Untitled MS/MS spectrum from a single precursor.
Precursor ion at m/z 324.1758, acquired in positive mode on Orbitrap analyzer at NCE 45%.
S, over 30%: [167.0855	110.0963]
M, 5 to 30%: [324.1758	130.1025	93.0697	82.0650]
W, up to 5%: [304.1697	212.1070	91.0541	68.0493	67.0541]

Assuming [M+H]+, what neutral mass results? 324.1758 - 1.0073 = 323.1685 Da.
formula_candidates=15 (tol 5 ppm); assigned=C21H22FNO; error=-0.1 ppm; rdbe=11
Main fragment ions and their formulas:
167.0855 C13H11+, loss of C8H12FNO
130.1025 C7H13FN+, loss of C14H10O
110.0963 C7H12N+, loss of C14H11FO
93.0697 C7H9+, loss of C14H14FNO
82.0650 C5H8N+, loss of C16H15FO
Spectrum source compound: O=C(Cc1ccc(-c2ccccc2)cc1)N1C2CCC1CC(F)C2, C21H22FNO.
